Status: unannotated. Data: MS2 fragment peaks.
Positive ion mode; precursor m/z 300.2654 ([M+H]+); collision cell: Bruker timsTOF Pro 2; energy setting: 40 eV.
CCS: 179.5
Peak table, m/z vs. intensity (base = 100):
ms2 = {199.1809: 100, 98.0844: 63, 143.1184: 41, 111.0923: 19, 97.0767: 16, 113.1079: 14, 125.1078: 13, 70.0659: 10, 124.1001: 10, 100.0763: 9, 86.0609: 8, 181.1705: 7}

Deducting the [M+H]+ adduct from the precursor gives 300.2654 - 1.0073 = 299.2581 Da.
A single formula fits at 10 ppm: C16H33N3O2 (+2.8 ppm; RDBE 2).
Annotated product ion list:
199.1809 C11H23N2O+, loss of C5H11NO
143.1184 C7H15N2O+, loss of C9H19NO
125.1078 C7H13N2+, loss of C9H21NO2
113.1079 C6H13N2+, loss of C10H21NO2
111.0923 C6H11N2+, loss of C10H23NO2
98.0844 C5H10N2+, loss of C11H24NO2
97.0767 C5H9N2+, loss of C11H25NO2
Which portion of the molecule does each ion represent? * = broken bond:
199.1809 *CN1CCN(CC(O)C(C)(C)C)CC1
113.1079 *CN1CCN(C*)CC1
111.0923 *CN1CCN(C*)CC1
In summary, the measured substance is CCC(C)NC(=O)CN1CCN(CC(O)C(C)(C)C)CC1, of composition C16H33N3O2.
